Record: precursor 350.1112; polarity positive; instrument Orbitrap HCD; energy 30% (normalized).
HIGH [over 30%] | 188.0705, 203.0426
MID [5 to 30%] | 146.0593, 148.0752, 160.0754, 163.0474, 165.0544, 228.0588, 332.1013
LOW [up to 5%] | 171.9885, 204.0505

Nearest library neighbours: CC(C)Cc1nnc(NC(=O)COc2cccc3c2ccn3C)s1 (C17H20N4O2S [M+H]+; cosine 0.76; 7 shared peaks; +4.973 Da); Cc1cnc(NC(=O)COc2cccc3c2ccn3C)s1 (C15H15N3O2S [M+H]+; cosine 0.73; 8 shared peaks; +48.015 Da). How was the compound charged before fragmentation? [M+H]+. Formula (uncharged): C17H14F3N3O2. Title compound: EiM08-38356. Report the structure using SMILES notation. Cn1ccc2c(OCC(=O)Nc3ccc(C(F)(F)F)cn3)cccc21.
